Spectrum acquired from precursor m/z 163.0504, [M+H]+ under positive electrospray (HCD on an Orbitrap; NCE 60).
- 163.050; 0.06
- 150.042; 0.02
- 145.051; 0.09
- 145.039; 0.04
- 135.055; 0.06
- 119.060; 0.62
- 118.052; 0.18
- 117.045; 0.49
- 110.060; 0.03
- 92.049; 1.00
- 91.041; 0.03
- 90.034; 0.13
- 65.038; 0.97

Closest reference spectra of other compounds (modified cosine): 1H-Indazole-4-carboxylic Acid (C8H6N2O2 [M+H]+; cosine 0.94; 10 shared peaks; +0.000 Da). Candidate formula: C8H6N2O2. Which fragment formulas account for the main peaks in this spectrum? 145.039 C8H5N2O+, 135.055 C7H7N2O+, 119.060 C7H7N2+, 118.052 C7H6N2+, 117.045 C7H5N2+. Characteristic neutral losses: H2O (water) to 145.039; CO (carbon monoxide) to 135.055; CO2 (carbon dioxide) to 119.060; CH2O2 (formic acid (or H2O + CO)) to 117.045. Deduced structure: O=C(O)c1ccc2nc[nH]c2c1.
